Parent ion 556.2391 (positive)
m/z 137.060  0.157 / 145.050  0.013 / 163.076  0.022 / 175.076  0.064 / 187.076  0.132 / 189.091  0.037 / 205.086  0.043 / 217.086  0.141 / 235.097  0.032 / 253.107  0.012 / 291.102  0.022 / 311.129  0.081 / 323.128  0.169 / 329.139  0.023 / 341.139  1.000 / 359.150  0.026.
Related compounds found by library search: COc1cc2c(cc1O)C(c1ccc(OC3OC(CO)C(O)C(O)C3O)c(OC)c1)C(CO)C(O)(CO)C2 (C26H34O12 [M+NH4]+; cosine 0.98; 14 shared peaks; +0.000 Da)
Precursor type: [M+NH4]+
Elemental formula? C26H34O12
Which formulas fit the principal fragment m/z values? 341.139 C20H21O5+, 323.128 C20H19O4+, 137.060 C8H9O2+
Which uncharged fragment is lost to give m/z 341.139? C6H17NO7
Instrument: Orbitrap ID-X
CE: 20% (normalized)
